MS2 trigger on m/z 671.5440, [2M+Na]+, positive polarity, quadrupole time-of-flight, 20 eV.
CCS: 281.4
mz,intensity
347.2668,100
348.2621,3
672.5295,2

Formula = C19H36N2O2
Fragments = 347.2668 C19H36N2NaO2+
